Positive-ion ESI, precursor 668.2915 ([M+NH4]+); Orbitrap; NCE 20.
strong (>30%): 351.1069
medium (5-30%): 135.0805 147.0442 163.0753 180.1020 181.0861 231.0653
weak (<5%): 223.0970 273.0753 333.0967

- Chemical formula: C32H42O14
- Which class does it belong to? Prenol lipids / Terpene glycosides
- Which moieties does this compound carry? ester; phenol; alcohol; glycoside; benzene ring
- Which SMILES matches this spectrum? CC(=O)OCC1(O)CCC2C(COC3OC(CO)C(O)C(O)C3OC(=O)C=Cc3ccc(O)cc3)=COC(OC(=O)CC(C)C)C21
